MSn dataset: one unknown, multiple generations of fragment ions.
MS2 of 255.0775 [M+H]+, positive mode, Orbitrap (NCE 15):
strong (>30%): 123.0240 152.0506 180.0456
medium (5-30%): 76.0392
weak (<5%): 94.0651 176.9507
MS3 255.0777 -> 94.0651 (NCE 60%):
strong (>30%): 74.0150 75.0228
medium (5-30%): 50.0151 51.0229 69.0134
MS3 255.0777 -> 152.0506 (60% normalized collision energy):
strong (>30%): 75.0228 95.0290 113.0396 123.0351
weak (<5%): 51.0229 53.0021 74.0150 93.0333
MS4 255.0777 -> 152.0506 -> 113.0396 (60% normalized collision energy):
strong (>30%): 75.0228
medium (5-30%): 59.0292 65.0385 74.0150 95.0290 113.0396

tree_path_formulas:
C11H12FN2O4+ -(C5H4FNO4)-> C6H8N+
C11H12FN2O4+ -(C3H5NO3)-> C8H7FNO+ -(C2HN)-> C6H6FO+
1. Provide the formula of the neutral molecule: C11H11FN2O4
2. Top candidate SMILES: c1cc(C(=O)NCC(=O)NCC(=O)O)ccc1F
